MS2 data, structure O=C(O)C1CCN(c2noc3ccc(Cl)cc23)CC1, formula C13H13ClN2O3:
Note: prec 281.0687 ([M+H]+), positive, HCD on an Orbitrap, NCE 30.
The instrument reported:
55.0542 0.033 | 67.0541 0.028 | 82.0651 0.196 | 128.0706 0.031 | 154.0054 0.100 | 169.0164 0.023 | 181.0163 1.000 | 207.0320 0.253 | 234.0554 0.022 | 235.0632 0.682 | 245.0473 0.022 | 263.0579 0.165 | 281.0687 0.138
